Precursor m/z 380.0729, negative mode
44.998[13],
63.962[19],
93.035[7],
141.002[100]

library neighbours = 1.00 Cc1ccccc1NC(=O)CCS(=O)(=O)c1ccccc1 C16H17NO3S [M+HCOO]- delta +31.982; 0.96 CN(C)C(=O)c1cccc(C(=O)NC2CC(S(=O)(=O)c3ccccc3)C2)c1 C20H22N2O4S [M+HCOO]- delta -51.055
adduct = [M+Cl]-
neutral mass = 345.1035
formula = C18H19NO4S
smiles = C(C)(=O)c1cccc(NC(=O)CCCS(=O)(=O)c2ccccc2)c1
instrument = Orbitrap ID-X
collision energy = 60% (normalized)
